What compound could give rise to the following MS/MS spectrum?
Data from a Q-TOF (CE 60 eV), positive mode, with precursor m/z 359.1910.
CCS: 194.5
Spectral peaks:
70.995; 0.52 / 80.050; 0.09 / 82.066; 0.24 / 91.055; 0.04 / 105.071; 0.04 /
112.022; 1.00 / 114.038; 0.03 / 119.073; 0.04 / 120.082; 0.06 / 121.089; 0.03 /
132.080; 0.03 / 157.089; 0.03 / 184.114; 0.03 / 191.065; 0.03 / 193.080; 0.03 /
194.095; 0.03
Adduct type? [M+H]+. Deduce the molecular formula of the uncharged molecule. C19H26N4OS. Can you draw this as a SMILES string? Cc1cc(CN)cc(NC(=O)C2CCN(Cc3csc(C)n3)CC2)c1.
